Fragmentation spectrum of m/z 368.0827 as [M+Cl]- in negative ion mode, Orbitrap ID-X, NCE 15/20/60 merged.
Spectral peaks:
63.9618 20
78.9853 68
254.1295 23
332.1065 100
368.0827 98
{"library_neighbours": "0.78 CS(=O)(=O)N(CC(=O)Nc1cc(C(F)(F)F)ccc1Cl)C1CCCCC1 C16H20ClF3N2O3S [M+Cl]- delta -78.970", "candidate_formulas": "C16H22ClF2NS (+1.0 ppm), C15H21ClFNO4 (-3.0 ppm), C12H21ClN5O2P (+3.5 ppm), C16H19N3O3S (-4.2 ppm); 31 CHNOPSFCl formulas within 5 ppm", "formula": "C16H19N3O3S", "smiles": "Cc1ccc(N(CC(=O)NCc2ccncc2)S(C)(=O)=O)cc1"}
